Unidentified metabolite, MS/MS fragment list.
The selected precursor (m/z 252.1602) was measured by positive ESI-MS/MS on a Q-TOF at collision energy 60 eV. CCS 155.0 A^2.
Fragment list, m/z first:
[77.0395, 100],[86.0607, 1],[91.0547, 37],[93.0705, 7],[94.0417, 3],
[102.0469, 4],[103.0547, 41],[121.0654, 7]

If [M+H]+ is correct, the neutral compound is 252.1602 - 1.0073 = 251.1529 Da.
Elemental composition C14H21NO3 (+3.1 ppm, RDBE 5), picked from 8 formulas within 10 ppm.
Subformula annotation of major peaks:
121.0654 C8H9O+, loss of C6H13NO2
103.0547 C8H7+, loss of C6H15NO3
102.0469 C8H6+, loss of C6H16NO3
93.0705 C7H9+, loss of C7H13NO3
91.0547 C7H7+, loss of C7H15NO3; benzyl/tropylium
77.0395 C6H5+, loss of C8H17NO3; phenyl
Cleavage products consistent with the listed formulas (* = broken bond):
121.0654 *C(C)c1cccc(O)c1
103.0547 *c1cccc(C(*)C)c1
102.0469 *c1cccc(C(*)C)c1
77.0395 *c1cccc(*)c1
Pretty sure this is 4-{ethyl[1-(3-hydroxyphenyl)ethyl]amino}butanoic acid, C14H21NO3, SMILES CCN(CCCC(=O)O)C(C)c1cccc(O)c1.
